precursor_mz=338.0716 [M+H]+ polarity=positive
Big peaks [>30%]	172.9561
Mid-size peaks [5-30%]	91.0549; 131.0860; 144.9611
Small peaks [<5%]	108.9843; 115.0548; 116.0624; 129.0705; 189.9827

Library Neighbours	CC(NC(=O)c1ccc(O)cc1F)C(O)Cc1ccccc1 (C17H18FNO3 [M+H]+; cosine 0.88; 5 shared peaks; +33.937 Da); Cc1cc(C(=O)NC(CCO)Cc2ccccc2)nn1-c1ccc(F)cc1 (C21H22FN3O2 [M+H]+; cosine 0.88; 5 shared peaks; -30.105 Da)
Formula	C17H17Cl2NO2
Fragments	172.9561 C7H3Cl2O+; 144.9611 C6H3Cl2+; 131.0860 C10H11+; 129.0705 C10H9+; 91.0549 C7H7+
Diagnostic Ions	91.0549 = benzyl/tropylium
Smiles	O=C(NCC(O)CCc1ccccc1)c1c(Cl)cccc1Cl
Instrument	Bruker timsTOF Pro 2
Collision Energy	40 eV
Ccs	168.9
